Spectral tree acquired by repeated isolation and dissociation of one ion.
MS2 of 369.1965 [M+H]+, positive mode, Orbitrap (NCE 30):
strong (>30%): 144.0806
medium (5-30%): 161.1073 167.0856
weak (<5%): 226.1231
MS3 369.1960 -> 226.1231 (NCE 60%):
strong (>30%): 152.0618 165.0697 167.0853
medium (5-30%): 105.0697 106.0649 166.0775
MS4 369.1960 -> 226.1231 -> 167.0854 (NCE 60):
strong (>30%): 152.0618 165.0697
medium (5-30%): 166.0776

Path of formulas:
C25H25N2O+ -(C10H9N)-> C15H16NO+ -(C2H5NO)-> C13H11+
{"formula": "C25H24N2O", "smiles": "O=C(CC(c1ccccc1)c1ccccc1)NCCc1c[nH]c2ccccc12"}
